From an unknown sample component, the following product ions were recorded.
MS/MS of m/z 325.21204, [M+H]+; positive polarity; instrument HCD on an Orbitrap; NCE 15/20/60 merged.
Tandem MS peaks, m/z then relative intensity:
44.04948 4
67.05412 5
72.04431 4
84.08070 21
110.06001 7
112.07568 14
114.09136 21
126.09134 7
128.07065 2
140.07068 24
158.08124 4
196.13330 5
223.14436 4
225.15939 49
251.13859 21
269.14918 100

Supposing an [M+H]+ ion, M works out to 325.21204 - 1.0073 = 324.2048 Da.
Even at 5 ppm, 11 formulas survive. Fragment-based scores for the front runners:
C15H30F2N2OS +0.2 ppm, 69%
C17H28N2O4 -0.4 ppm, 100%
C12H29ClN6O2 +2.2 ppm, 58%
C11H29N6O3P +2.7 ppm, 71%
Taking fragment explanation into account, C17H28N2O4 ranks highest (-0.4 ppm; RDBE 5).
Product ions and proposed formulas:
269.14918 C13H21N2O4+, loss of butene (C4H8)
251.13859 C13H19N2O3+, loss of C4H10O
225.15939 C12H21N2O2+, loss of a Boc group, as isobutene + CO2 (C5H8O2)
140.07068 C7H10NO2+, loss of C10H19NO2
84.08070 C5H10N+, loss of C12H19NO4; tetrahydropyridinium (piperidine type)
Interpreted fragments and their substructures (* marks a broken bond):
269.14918 *OC(=O)N1CCCC(C(=O)N2CC3COCC3C2)C1
251.13859 *C(=O)N1CCCC(C(=O)N2CC3COCC3C2)C1
225.15939 *N1CCCC(C(=O)N2CC3COCC3C2)C1
140.07068 *C(=O)N1CC2COCC2C1
Spectrum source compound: C1CCN(C(=O)OC(C)(C)C)CC1C(=O)N1CC2COCC2C1, C17H28N2O4.
